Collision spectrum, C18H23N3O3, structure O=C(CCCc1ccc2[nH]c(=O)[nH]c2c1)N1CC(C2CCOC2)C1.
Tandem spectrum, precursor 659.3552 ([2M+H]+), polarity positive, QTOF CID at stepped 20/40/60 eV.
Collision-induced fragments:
(330.1813 1.000) C18H24N3O3+
(203.0824 0.242) C11H11N2O2+
(128.1074 0.189) C7H14NO+
(296.1400 0.043) C17H18N3O2+
(181.0409 0.030)
Ion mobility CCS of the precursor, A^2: 239.3
